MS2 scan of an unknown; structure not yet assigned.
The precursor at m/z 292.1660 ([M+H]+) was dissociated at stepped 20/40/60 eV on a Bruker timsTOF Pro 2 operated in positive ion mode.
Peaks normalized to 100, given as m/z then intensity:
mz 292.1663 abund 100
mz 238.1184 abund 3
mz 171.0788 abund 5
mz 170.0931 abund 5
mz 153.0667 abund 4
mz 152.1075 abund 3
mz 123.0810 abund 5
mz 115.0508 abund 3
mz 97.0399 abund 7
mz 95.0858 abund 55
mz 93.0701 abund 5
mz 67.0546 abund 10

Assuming [M+H]+, what neutral mass results? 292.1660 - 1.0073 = 291.1587 Da.
For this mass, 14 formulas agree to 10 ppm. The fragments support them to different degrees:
C15H21N3O3 +1.5 ppm, 100%
C9H22N7O2P +5.0 ppm, 95%
C8H18FN9O2 +6.8 ppm, 100%
Result: C15H21N3O3 (+1.5 ppm, RDBE 7). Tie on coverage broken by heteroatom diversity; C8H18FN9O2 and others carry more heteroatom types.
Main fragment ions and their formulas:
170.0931 C7H12N3O2+, loss of C8H10O
153.0667 C7H9N2O2+, loss of C8H13NO
123.0810 C8H11O+, loss of C7H11N3O2
97.0399 C4H5N2O+, loss of C11H17NO2
95.0858 C7H11+, loss of C8H11N3O3
93.0701 C7H9+, loss of C8H13N3O3
67.0546 C5H7+, loss of C10H15N3O3
Verdict: Cc1noc(COC2CN(C(=O)C3CC=CCC3C)C2)n1 (formula C15H21N3O3).
